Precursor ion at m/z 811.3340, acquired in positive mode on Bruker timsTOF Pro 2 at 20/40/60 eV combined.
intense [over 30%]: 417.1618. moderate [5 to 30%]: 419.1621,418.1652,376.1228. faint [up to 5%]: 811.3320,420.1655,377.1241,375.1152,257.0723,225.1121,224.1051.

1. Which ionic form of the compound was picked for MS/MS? [2M+Na]+
2. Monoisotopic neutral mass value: 394.1715
3. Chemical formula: C23H26N2O2S
4. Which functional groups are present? amide; thioether; benzene ring; piperidine
5. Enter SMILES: C=CCSc1ccccc1NC(=O)C1CCCN(C(=O)c2ccc(C)cc2)C1
